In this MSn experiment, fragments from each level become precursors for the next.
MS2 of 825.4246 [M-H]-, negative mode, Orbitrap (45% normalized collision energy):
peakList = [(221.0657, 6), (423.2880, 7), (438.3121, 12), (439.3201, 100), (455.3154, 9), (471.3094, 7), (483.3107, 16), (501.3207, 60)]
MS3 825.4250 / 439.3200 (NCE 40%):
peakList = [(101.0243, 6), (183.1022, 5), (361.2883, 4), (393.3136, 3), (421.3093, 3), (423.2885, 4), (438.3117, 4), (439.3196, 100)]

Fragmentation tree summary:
C42H65O16-, minus C13H22O13 gives C29H43O3-
{"formula": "C42H66O16", "class": "Triterpenoids", "smiles": "CC1(C)CCC2(C(=O)OC3OC(COC4OC(CO)C(O)C(O)C4O)C(O)C(O)C3O)CCC3(C)C(=CCC4C5(C)CCC(O)C(C)(C(=O)O)C5CCC43C)C2C1O"}
